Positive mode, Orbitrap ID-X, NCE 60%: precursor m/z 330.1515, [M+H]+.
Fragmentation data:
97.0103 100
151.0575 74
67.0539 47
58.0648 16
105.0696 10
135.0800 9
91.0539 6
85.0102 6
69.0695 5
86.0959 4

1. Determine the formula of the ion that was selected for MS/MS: C19H24NO2S+
2. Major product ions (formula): 97.0103 C5H5S+, 91.0539 C7H7+, 69.0695 C5H9+, 67.0539 C5H7+, 58.0648 C3H8N+
3. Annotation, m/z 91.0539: C7H7+
4. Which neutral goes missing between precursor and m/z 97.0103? C14H19NO2
5. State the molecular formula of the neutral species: C19H23NO2S
6. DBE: 9
7. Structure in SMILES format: Cc1ccc(-c2ccc(S(=O)(=O)N3CCCCCC3)cc2)cc1
